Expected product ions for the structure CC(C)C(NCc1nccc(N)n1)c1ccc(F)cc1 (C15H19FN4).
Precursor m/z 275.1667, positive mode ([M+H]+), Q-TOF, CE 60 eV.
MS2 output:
Strong [above 30% of base peak]: m/z 109.0451 [C7H6F+]
Medium [5-30%]: m/z 83.0293	103.0545
Weak [below 5%]: m/z 96.0555 [C4H6N3+]	77.0385 [C6H5+]	81.0448 [C4H5N2+]	89.0384 [C7H5+]
Ion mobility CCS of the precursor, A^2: 163.8
